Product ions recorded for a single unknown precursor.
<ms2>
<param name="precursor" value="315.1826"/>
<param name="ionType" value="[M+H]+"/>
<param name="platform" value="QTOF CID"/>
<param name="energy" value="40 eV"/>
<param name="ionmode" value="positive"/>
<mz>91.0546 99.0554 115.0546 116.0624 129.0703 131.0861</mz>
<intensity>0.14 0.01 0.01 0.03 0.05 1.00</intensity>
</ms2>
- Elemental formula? C17H22N4O2
- Suggested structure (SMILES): Cc1noc(CCNC(=O)N(C)C2CCc3ccccc3C2)n1
